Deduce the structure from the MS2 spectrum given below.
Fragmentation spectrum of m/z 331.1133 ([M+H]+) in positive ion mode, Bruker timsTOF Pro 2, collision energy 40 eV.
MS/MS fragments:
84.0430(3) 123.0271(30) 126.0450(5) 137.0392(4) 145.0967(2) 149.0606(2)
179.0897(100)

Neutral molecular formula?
C14H22N2O3S2
Proposed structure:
CNS(=O)(=O)CC(=O)NCc1cc2c(s1)CCC(C)(C)C2
